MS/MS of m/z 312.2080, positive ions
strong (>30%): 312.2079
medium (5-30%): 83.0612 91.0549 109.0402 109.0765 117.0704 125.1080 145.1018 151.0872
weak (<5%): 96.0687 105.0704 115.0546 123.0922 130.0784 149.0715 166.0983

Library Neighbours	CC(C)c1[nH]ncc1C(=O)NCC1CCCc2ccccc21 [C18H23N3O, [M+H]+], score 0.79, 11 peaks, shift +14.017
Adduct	[M+H]+
Formula	C19H25N3O
Fragments	151.0872 C8H11N2O+; 145.1018 C11H13+; 83.0612 C4H7N2+
Diagnostic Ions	91.0549 = benzyl/tropylium
Smiles	Cc1n[nH]c(C(C)C)c1C(=O)NCC1CCCc2ccccc21
Name	3-methyl-5-(propan-2-yl)-N-[(1,2,3,4-tetrahydronaphthalen-1-yl)methyl]-1H-pyrazole-4-carboxamide
Instrument	Bruker timsTOF Pro 2
Collision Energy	stepped 20/40/60 eV
